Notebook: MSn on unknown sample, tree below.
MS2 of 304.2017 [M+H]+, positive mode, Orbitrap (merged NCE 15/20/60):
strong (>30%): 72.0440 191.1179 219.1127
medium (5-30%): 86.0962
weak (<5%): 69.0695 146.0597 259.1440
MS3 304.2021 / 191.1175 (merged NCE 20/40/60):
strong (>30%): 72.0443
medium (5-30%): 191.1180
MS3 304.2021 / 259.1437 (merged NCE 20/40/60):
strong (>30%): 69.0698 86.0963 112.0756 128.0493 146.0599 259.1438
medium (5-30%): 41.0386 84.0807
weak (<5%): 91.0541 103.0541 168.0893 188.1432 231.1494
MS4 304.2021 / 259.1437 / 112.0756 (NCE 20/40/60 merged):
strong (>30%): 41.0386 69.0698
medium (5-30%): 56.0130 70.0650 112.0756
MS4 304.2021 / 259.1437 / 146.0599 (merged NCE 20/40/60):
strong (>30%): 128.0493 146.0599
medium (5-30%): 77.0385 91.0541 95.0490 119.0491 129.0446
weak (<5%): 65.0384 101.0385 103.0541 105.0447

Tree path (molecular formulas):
C17H26N3O2+, minus C6H11NO gives C11H15N2O+
C17H26N3O2+, minus C2H7N gives C15H19N2O2+, minus C9H9NO gives C6H10NO+
C17H26N3O2+, minus C2H7N gives C15H19N2O2+, minus C6H11NO gives C9H8NO+
Give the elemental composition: C17H25N3O2. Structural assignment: CN(C)C(=O)NC(Cc1ccccc1)C(=O)N1CCCCC1.
